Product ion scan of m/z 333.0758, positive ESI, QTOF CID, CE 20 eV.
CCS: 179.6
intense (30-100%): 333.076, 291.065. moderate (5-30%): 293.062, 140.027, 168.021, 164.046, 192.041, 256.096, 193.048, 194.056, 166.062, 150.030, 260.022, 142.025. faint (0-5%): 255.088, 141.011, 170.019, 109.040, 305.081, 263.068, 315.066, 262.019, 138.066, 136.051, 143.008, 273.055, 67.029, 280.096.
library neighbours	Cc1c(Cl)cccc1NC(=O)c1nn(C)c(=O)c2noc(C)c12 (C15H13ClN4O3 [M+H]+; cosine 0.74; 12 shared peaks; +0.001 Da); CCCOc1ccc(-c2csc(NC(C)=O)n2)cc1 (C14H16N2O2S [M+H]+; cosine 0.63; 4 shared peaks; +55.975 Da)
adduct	[M+H]+
neutral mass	332.0676
formula	C15H13ClN4O3
precursor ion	C15H14ClN4O3+
fragments	291.065 C13H12ClN4O2+, 192.041 C8H6N3O3+, 168.021 C8H7ClNO+, 164.046 C7H6N3O2+, 140.027 C7H7ClN+
groups	amide, benzene ring, aryl chloride
smiles	Cc1cc(Cl)ccc1NC(=O)c1nn(C)c(=O)c2noc(C)c12
